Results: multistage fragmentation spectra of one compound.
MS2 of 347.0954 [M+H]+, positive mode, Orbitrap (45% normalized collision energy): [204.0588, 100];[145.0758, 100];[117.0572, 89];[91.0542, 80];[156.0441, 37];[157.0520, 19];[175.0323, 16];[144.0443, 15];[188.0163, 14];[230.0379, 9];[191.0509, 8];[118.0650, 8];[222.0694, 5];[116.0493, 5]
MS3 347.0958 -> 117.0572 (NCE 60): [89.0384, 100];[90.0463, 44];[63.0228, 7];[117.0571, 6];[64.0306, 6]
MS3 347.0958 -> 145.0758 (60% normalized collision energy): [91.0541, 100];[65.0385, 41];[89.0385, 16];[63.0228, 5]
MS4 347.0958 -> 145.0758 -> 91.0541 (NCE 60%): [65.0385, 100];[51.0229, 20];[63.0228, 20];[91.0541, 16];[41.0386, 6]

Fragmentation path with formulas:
C19H15N4OS+ -(C11H8N3OS)-> C8H7N+
Anyone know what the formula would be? C19H14N4OS. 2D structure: c1ccc(Cc2nnc3n2N=C(c2cc4ccccc4o2)CS3)cc1.
